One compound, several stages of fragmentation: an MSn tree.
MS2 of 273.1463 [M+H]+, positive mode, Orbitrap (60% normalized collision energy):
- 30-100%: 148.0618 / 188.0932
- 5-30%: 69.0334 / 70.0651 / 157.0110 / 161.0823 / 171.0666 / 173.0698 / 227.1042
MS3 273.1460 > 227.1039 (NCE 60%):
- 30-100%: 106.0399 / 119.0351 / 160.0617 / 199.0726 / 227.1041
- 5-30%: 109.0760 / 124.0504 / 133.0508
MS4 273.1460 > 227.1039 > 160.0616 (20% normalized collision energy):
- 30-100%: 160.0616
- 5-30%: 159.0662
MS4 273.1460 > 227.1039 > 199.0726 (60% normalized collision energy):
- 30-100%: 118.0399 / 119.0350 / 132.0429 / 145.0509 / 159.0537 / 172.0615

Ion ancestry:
C13H17N6O+ -(C2H6O)-> C11H11N6+ -(C4H5N)-> C7H6N5+
C13H17N6O+ -(C2H6O)-> C11H11N6+ -(C2H4)-> C9H7N6+
1. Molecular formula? C13H16N6O
2. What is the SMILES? C1C(N2CCCC2=O)CCN1c1ncnc2nc[nH]c12
